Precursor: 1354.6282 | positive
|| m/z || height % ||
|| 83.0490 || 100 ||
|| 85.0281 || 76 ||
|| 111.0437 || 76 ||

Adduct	[M+NH4]+
Formula	C62H96O31
Precursor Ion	C62H100NO31+
Fragments	85.0281 C4H5O2+; 83.0490 C5H7O+
Class	Terpene glycosides
Np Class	Terpenoids; Triterpenoids; Oleanane triterpenoids
Smiles	CC(=O)OC1C(C)OC(OC(=O)C23CCC(C)(C)CC2C2=CCC4C5(C)CC(O)C(OC6OC(C(=O)O)C(O)C(O)C6O)C(C)(C(=O)O)C5CCC4(C)C2(C)CC3)C(OC2OC(C)C(O)C(OC3OC(CO)C(O)C(O)C3O)C2O)C1OC1OC(CO)C(O)C(O)C1O
Name	Herniariasaponin 3
Reported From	Herniaria glabra
Instrument	Orbitrap ID-X
Collision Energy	NCE 60
